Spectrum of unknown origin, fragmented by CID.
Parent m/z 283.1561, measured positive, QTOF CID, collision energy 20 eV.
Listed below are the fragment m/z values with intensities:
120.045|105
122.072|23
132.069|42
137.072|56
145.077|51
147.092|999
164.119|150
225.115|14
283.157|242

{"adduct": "[M+H]+", "formula": "C16H18N4O", "smiles": "O=C(Cc1cccnc1)NC(c1nccc(C)n1)C1CC1", "name": "N-[cyclopropyl(4-methylpyrimidin-2-yl)methyl]-2-(pyridin-3-yl)acetamide"}
